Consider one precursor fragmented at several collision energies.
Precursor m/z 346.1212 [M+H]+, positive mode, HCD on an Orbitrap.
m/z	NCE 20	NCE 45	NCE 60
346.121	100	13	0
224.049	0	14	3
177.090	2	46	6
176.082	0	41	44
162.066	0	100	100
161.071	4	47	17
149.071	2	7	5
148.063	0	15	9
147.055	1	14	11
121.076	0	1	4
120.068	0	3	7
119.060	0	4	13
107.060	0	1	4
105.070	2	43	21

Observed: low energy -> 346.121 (C17H20N3O3S+) base peak; high energy -> 162.066 (C8H8N3O+) base peak.
{"fragments": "224.049 C9H10N3O2S+, 177.090 C9H11N3O+, 176.082 C9H10N3O+, 162.066 C8H8N3O+, 161.071 C9H9N2O+, 148.063 C8H8N2O+, 147.055 C8H7N2O+, 119.060 C7H7N2+", "formula": "C17H19N3O3S", "smiles": "Cc1cccc(CS(=O)(=O)NCc2ccc(-c3ccnn3C)o2)c1"}
